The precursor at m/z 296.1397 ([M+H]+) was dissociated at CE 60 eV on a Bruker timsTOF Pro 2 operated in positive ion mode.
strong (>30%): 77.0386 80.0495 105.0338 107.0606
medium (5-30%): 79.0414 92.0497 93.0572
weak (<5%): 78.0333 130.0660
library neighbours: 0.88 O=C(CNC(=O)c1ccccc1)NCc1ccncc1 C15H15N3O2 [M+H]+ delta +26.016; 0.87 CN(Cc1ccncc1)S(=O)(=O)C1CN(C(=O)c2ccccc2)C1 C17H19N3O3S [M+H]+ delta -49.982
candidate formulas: C17H17N3O2 (+1.2 ppm), C14H18FN3O3 (-2.7 ppm), C12H17F4N3O (+5.6 ppm), C11H22ClN3O4 (+8.6 ppm); 23 CHNOPSFCl formulas within 10 ppm
formula: C17H17N3O2
groups: amide; benzene ring; pyridine
smiles: O=C(c1ccccc1)N1CCC1C(=O)NCc1ccncc1
